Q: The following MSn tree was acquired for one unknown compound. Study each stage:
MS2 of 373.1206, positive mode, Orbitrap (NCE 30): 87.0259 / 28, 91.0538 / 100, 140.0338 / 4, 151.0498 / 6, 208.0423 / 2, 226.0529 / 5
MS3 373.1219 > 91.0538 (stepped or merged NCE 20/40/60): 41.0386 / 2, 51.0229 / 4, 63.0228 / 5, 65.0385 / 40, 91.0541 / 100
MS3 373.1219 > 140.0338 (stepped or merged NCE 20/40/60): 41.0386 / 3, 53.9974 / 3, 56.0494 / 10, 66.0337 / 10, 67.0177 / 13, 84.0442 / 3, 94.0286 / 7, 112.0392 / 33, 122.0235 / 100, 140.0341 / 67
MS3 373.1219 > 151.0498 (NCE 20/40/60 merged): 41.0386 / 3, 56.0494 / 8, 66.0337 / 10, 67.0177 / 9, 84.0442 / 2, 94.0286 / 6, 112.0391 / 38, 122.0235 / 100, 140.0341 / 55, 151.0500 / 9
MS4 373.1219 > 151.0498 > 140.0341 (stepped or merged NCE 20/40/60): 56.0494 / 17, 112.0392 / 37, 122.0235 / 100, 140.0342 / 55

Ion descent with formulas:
C19H21N2O4S+ -(C12H14N2O4S)-> C7H7+
C19H21N2O4S+ -(C12H14O2S)-> C7H7N2O2+
ADDUCT: [M+H]+
FORMULA: C19H20N2O4S
SMILES: O=C(CNC(=O)c1cccnc1OC1CCSC1)OCc1ccccc1
